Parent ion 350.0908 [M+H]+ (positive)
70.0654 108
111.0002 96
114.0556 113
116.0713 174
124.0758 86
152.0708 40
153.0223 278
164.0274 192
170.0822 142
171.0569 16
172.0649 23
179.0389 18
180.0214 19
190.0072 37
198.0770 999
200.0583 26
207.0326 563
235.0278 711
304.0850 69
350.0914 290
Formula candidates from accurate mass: C16H16ClN3O4 (+1.7 ppm), C14H21ClNO5P (-3.0 ppm), C7H12F5N9S (-6.1 ppm); 100 CHNOPSFCl formulas within 10 ppm. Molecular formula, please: C16H16ClN3O4. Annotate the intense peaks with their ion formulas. 235.0278 C11H8ClN2O2+, 207.0326 C10H8ClN2O+, 170.0822 C8H12NO3+, 153.0223 C7H6ClN2+, 116.0713 C5H10NO2+. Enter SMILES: O=C(O)C1CCCN1C(=O)CCc1nc(-c2ccc(Cl)cc2)no1. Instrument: Bruker timsTOF Pro 2. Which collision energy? 20/40/60 eV combined. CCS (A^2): 182.2.
